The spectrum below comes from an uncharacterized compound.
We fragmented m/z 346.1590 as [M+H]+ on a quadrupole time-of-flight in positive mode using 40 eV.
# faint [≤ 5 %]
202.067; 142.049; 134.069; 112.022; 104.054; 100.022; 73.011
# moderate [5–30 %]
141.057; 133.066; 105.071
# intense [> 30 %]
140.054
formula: C18H23N3O2S
rdbe: 9
smiles: Cc1cc(C)cc(C(=O)NCC(=O)NC(C)(C)c2nc(C)cs2)c1
